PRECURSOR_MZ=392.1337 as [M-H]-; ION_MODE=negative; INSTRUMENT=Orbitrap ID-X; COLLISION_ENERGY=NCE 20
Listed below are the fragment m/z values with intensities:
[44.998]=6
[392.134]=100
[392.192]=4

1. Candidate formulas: C18H26F3NOS2 (+0.5 ppm), C18H18F3N5O2 (-0.7 ppm), C16H29ClN3O2PS (+0.8 ppm), C13H28ClNO10 (+2.0 ppm), C15H28ClN5OS2 (-3.6 ppm); 61 CHNOPSFCl formulas within 5 ppm
2. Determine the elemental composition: C18H18F3N5O2
3. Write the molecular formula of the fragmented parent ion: C18H17F3N5O2-
4. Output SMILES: c1cccc(NC(=O)Cn2cnc3c(cnn3C(C)(C)C)c2=O)c1C(F)(F)F
